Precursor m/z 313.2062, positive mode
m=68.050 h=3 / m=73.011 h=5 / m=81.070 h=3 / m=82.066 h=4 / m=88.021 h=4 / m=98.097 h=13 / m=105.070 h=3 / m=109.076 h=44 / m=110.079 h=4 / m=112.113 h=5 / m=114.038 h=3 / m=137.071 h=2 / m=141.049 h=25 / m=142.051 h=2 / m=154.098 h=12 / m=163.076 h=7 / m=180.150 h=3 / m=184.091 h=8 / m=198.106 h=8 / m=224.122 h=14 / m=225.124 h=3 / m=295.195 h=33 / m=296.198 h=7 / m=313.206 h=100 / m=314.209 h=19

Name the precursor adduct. [M+H]+. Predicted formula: C15H28N4OS. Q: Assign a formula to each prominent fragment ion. 295.195 C15H27N4S+, 224.122 C11H18N3S+, 141.049 C6H9N2S+, 109.076 C6H9N2+, 98.097 C6H12N+. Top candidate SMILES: CC1CN(c2nc(C(C)(C)C)ns2)CCN1CC(C)(C)O. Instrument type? Bruker timsTOF Pro 2. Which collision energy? 20/40/60 eV combined. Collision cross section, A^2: 184.1.
